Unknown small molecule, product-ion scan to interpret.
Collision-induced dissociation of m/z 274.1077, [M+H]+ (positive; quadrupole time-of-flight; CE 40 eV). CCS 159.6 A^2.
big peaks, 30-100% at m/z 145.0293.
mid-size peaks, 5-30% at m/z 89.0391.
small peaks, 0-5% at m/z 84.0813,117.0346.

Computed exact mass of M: 273.1001. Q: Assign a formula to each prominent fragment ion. 145.0293 C9H5O2+; 89.0391 C7H5+. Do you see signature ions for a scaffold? 84.0813 = tetrahydropyridinium (piperidine type). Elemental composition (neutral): C15H15NO4. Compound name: 1-(1-benzofuran-3-carbonyl)piperidine-2-carboxylic acid. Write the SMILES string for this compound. O=C(O)C1CCCCN1C(=O)c1coc2ccccc12.
